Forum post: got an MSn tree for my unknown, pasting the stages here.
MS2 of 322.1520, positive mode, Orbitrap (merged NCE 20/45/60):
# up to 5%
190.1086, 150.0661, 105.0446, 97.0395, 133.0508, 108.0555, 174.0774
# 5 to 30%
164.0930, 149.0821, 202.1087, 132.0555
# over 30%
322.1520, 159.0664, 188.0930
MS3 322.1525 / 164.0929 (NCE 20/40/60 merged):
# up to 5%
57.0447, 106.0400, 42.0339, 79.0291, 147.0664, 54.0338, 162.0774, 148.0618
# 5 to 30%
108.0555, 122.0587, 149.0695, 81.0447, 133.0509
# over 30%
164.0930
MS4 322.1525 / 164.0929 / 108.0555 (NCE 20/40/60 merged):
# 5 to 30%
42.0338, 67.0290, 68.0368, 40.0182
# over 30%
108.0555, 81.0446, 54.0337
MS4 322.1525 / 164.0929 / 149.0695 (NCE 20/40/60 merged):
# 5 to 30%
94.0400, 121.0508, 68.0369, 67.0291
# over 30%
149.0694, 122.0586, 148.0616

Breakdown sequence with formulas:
C15H16N9+, minus C8H6N4 gives C7H10N5+, minus C2H4N2 gives C5H6N3+
C15H16N9+, minus C8H6N4 gives C7H10N5+, minus CH3 gives C6H7N5+
Adduct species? [M+H]+. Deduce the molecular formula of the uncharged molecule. C15H15N9. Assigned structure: CN(c1ncnc2c1ncn2C)C1CN(c2nccnc2C#N)C1.
